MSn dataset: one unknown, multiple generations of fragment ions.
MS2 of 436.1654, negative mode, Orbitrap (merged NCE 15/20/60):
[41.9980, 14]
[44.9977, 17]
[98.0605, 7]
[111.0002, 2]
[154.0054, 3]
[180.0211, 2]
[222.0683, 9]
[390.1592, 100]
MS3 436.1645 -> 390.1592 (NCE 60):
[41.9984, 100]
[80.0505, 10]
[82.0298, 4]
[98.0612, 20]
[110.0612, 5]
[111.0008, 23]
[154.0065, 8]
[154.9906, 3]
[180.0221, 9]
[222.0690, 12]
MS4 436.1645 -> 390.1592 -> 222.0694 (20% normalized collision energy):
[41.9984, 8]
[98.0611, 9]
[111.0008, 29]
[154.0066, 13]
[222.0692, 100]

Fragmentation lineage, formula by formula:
C21H27ClN3O5- -(CH2O2)-> C20H25ClN3O3- -(C8H12N2O2)-> C12H13ClNO-
Adduct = [M+HCOO]-
Formula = C20H26ClN3O3
Smiles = CC(C)N1CC(NC(=O)C2CCCN(C(=O)c3ccc(Cl)cc3)C2)CC1=O
